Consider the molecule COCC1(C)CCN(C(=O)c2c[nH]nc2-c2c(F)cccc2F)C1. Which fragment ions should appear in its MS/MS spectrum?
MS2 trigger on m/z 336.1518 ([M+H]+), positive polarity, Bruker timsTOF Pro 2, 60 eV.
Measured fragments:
**big peaks (above 30% of base peak)** 207.0368, 180.0262, 152.0317, 151.0360
**mid-size peaks (5-30%)** 132.0255, 125.0203, 98.0970, 140.0314
**small peaks (below 5%)** 164.0310, 130.1231, 131.0299, 160.0196, 101.0210, 120.0255
